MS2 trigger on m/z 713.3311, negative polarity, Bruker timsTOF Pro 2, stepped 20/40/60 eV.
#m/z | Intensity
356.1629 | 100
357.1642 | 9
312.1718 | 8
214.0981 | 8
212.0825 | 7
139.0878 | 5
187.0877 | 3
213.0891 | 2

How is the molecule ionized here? [2M-H]-
Exact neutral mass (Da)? 357.1689
Formula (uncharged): C19H23N3O4
Elemental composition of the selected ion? C38H45N6O8-
Peak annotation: 356.1629 C19H22N3O4-; 312.1718 C18H22N3O2-; 214.0981 C12H12N3O-; 212.0825 C12H10N3O-; 139.0878 C7H11N2O-
Enter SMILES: c1(CC(C)(C)C)nc(-c2cccc(C(=O)N3CCCC3C(=O)O)c2)no1
